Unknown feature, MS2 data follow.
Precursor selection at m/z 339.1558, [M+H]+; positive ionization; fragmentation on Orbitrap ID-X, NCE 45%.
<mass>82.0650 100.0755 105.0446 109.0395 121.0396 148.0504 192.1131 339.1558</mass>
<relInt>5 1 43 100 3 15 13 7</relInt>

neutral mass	338.1491
precursor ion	C17H19N6O2+
fragments	148.0504 C7H6N3O+, 109.0395 C5H5N2O+, 105.0446 C6H5N2+
formula	C17H18N6O2
rdbe	12
groups	amide, pyridine, piperidine, pyrazole
name	4-{5-[1-(1-METHYL-1H-PYRAZOLE-5-CARBONYL)PIPERIDIN-2-YL]-1,2,4-OXADIAZOL-3-YL}PYRIDINE
smiles	Cn1nccc1C(=O)N1CCCCC1c1nc(-c2ccncc2)no1
